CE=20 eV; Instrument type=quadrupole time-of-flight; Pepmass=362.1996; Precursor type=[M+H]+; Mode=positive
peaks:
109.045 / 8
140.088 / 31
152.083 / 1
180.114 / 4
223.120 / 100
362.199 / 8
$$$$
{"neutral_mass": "361.1914", "precursor_ion": "C18H25FN5O2+", "fragments": "223.120 C10H15N4O2+; 140.088 C8H11FN+; 109.045 C7H6F+", "diagnostic_ions": "109.045 = fluorobenzyl", "formula": "C18H24FN5O2", "rdbe": "9", "groups": "urea; benzene ring; aryl fluoride", "smiles": "CN(Cc1ccc(F)cc1)C(=O)NCCCn1nc2n(c1=O)CCCC2"}
